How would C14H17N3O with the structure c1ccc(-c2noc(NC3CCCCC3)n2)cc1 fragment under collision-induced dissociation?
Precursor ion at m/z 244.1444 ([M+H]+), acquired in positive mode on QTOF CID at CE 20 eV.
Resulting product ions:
major (30-100%)	119.0609
moderate (5-30%)	83.0860, 162.0668, 244.1451
minor (0-5%)	77.0391
